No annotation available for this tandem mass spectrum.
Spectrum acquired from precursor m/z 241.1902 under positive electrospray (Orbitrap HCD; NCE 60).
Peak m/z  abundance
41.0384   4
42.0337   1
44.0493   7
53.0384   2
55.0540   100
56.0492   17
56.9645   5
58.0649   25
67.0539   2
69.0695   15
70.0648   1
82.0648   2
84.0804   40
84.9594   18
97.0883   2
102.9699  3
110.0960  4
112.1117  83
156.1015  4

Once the [M+H]+ adduct is accounted for, M = 241.1902 - 1.0073 = 240.1829 Da.
Tolerance 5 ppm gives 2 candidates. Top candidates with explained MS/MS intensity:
C6H21FN8O +2.9 ppm, 9%
C13H24N2O2 -3.6 ppm, 92%
In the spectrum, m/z 112.1117 is attributed to C7H14N+ from C13H24N2O2, which C6H21FN8O cannot reproduce.
best_formula=C13H24N2O2 ppm_error=-3.6 rdbe=3
Candidate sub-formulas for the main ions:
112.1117 C7H14N+, loss of C6H11NO2
84.0804 C5H10N+, loss of C8H15NO2; tetrahydropyridinium (piperidine type)
58.0649 C3H8N+, loss of C10H17NO2
56.0492 C3H6N+, loss of C10H19NO2
55.0540 C4H7+, loss of C9H18N2O2
Explained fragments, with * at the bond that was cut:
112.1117 *C1CCN(CC)CC1
Structure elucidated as CCN1CCC(N2CCC(C(=O)O)CC2)CC1; its formula is C13H24N2O2.
